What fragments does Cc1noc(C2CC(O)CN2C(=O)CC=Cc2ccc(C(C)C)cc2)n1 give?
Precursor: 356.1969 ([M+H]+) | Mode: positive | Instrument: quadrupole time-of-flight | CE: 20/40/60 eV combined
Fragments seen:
356.1972 100
170.0931 35
159.1176 8
145.0654 16
127.0546 6
117.0706 57
115.0548 12
86.0605 49
